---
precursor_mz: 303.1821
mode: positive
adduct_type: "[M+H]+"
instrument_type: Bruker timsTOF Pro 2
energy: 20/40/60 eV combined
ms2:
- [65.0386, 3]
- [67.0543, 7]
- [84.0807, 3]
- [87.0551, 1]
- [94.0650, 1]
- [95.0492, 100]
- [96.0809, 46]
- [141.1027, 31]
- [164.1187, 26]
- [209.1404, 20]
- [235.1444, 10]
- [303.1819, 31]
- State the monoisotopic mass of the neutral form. 302.1743
- State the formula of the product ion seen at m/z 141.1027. C7H13N2O+
- Provide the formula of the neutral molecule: C16H22N4O2
- Rings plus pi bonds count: 8
- Top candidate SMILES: C(=O)(CN1CCCC1Cn1cccn1)NC(C)c1ccco1
